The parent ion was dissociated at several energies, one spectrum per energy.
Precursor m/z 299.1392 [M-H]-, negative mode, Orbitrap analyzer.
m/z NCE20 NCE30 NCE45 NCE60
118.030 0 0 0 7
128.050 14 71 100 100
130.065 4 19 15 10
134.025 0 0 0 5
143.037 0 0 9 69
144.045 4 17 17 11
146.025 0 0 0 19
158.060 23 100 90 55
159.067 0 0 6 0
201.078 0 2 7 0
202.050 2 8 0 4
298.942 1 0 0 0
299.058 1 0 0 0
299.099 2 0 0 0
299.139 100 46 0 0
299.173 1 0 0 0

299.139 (C17H19N2O3-) dominates at low energy and 128.050 (C9H6N-) at high energy.
fragments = 158.060 C10H8NO-; 144.045 C9H6NO-; 143.037 C9H5NO-; 130.065 C9H8N-; 128.050 C9H6N-
formula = C17H20N2O3
smiles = C1(CNC(=O)c2ccnc3ccc(OC)cc23)CCOCC1
